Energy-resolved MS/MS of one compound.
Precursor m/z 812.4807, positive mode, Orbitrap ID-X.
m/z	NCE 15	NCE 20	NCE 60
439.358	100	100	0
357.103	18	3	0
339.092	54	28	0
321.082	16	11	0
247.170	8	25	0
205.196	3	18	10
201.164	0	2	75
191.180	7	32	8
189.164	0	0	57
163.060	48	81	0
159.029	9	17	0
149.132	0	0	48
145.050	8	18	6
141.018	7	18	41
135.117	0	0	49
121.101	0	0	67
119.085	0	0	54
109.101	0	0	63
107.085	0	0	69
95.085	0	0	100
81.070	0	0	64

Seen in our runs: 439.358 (C30H47O2+) tops the low-energy scan, 95.085 (C7H11+) tops the high-energy scan.
Anyone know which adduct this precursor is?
[M+NH4]+
Fragment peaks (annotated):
439.358 C30H47O2+, 357.103 C12H21O12+, 339.092 C12H19O11+, 321.082 C12H17O10+, 247.170 C16H23O2+, 205.196 C15H25+, 201.164 C15H21+, 191.180 C14H23+
Which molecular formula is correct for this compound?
C42H66O14
What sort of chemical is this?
Prenol lipids / Terpene glycosides
What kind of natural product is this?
Terpenoids > Triterpenoids
Predicted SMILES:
C1C2C3=CCC4C5(C)CCC(OC6OC(C(=O)O)C(O)C(OC7OC(CO)C(O)C(O)C7O)C6O)C(C)(C)C5CCC4(C)C3(C)CCC2(C(=O)O)CCC1(C)C
Compound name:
Calenduloside G
Organism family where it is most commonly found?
Araliaceae
